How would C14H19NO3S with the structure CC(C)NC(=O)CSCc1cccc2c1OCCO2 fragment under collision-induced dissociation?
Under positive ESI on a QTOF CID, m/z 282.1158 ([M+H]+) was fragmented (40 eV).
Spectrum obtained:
s > 30 % | 149.0600 [C9H9O2+]
m 5–30 % | 77.0389 [C6H5+]	91.0543 [C7H7+]	93.0700 [C7H9+]	103.0540 [C8H7+]	105.0341 [C7H5O+]
w ≤ 5 % | 107.0496 [C7H7O+]	121.0653 [C8H9O+]	123.0443 [C7H7O2+]
CCS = 234.0
